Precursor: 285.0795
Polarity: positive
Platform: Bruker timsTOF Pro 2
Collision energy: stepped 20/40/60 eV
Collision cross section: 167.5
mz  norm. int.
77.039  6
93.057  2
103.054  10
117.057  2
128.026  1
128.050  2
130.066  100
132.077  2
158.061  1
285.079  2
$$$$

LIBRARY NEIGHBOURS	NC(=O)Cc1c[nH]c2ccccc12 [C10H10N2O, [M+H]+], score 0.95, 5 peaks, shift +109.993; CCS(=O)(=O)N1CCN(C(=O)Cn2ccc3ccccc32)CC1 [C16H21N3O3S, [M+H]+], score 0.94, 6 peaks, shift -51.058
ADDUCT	[M+H]+
NEUTRAL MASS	284.0716
CANDIDATE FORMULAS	C12H14FN2O3P (-1.4 ppm), C16H13ClN2O (+2.1 ppm), C15H18Cl2O (-4.4 ppm), C10H14F2O7 (+5.2 ppm), C10H18Cl2N2O3 (+9.8 ppm); 40 CHNOPSFCl formulas within 10 ppm
FORMULA	C16H13ClN2O
SMILES	O=C(Cc1c[nH]c2ccccc12)Nc1cccc(Cl)c1
